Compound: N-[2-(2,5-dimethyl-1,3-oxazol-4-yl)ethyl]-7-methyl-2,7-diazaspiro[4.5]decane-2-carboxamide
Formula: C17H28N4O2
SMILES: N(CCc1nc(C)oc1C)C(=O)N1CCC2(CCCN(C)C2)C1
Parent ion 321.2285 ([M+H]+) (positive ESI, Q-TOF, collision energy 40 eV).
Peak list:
peaks:
- mass: 82.066
  I: 3
  ion: "C5H8N+"
- mass: 83.050
  I: 7
- mass: 84.045
  I: 6
  ion: "C4H6NO+"
- mass: 110.097
  I: 5
  ion: "C7H12N+"
- mass: 124.076
  I: 48
  ion: "C7H10NO+"
- mass: 124.113
  I: 9
  ion: "C8H14N+"
- mass: 126.128
  I: 10
  ion: "C8H16N+"
- mass: 138.129
  I: 7
  ion: "C9H16N+"
- mass: 153.140
  I: 4
  ion: "C9H17N2+"
- mass: 155.155
  I: 36
  ion: "C9H19N2+"
- mass: 167.082
  I: 100
  ion: "C8H11N2O2+"
- mass: 181.134
  I: 42
  ion: "C10H17N2O+"
